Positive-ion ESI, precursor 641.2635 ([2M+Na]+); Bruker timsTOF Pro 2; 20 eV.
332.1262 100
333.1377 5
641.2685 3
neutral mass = 309.1376
formula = C16H20FNO4
